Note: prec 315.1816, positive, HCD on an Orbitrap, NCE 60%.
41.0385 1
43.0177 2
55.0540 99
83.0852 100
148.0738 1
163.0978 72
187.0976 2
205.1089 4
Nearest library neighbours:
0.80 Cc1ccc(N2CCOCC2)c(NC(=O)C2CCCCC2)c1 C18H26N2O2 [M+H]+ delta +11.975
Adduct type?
[M+H]+
Neutral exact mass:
314.1743
Best-fit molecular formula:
C17H22N4O2
Looking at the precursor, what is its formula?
C17H23N4O2+
Predicted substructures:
amide; pyridine
Common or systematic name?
N-[4,6-DIMETHYL-3-(5-METHYL-1,2,4-OXADIAZOL-3-YL)PYRIDIN-2-YL]CYCLOHEXANECARBOXAMIDE
Elucidated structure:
Cc1cc(C)c(-c2noc(C)n2)c(NC(=O)C2CCCCC2)n1
